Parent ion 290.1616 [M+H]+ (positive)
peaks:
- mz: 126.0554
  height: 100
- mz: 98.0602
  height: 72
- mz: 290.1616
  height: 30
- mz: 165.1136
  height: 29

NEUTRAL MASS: 289.1539
FORMULA: C14H19N5O2
PRECURSOR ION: C14H20N5O2+
SMILES: O=C(CN1CCCC1=O)N1CCN(c2ncccn2)CC1
INSTRUMENT: Bruker timsTOF Pro 2
COLLISION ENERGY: 20 eV
CCS: 158.1
